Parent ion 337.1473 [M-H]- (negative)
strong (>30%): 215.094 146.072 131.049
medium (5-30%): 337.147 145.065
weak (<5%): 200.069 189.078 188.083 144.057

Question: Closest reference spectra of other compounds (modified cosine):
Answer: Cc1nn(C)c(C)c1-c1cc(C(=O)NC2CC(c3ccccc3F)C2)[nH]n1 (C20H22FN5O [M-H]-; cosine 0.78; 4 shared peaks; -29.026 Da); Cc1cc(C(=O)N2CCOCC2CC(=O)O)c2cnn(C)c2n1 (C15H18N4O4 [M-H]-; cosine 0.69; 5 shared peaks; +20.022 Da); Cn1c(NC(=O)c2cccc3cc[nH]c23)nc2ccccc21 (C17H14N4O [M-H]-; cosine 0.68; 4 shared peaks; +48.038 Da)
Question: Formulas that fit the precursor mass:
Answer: C19H19FN4O (+0.8 ppm), C11H26N6O2S2 (-3.8 ppm), C13H21F3N4O3 (-5.9 ppm), C19H24F2OS (+8.8 ppm); 49 CHNOPSFCl formulas within 10 ppm
Question: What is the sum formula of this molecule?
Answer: C19H19FN4O
Question: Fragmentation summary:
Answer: 215.094 C11H11N4O-, 189.078 C9H9N4O-, 188.083 C10H10N3O-, 146.072 C8H8N3-
Question: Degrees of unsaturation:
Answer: 12
Question: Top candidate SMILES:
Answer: CCc1nc2c(C(=O)NC3CC(c4ccccc4F)C3)ccnc2[nH]1
Question: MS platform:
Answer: Bruker timsTOF Pro 2
Question: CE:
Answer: 40 eV
Question: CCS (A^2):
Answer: 188.2
